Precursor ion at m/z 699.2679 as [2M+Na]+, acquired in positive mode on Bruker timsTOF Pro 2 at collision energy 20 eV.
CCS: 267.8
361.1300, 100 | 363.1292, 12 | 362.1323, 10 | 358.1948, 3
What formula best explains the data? C17H23ClN2O3. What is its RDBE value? 7.
